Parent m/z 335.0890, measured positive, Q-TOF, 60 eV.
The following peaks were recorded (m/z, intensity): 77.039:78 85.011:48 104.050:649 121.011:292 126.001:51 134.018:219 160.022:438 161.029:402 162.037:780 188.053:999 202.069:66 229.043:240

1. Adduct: [M+H]+
2. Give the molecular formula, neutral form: C16H18N2O2S2
3. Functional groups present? amide, benzene ring, thiazole
4. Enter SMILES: O=S1C(C)CN(C(=O)c2cnc(-c3ccccc3)s2)CC1C
